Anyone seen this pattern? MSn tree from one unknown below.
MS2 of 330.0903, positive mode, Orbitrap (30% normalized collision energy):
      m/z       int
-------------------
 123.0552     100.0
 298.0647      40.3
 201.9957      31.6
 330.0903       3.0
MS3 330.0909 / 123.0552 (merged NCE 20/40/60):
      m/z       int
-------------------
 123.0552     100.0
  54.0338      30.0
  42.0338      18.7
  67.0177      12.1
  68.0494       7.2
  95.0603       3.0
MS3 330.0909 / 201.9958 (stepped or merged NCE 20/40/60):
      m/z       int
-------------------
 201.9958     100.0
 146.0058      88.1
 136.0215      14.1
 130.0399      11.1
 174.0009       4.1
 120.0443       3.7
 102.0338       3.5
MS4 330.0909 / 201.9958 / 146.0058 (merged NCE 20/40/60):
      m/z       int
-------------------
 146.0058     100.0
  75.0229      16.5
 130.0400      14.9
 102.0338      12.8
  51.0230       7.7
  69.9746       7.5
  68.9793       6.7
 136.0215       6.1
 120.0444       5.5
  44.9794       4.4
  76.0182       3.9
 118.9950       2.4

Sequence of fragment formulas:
C16H16N3O3S+, minus C10H9NO2S gives C6H7N2O+
C16H16N3O3S+, minus C6H12N2O gives C10H4NO2S+, minus C2O2 gives C8H4NS+
{"adduct": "[M+H]+", "formula": "C16H15N3O3S", "smiles": "COC(=O)c1sc2ccccc2c1NC(=O)c1c(C)cnn1C"}
